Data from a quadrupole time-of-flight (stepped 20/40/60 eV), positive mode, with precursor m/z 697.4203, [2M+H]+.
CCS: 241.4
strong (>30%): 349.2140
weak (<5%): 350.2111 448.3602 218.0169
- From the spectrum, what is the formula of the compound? C20H24N6
- Peak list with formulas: 349.2140 C20H25N6+
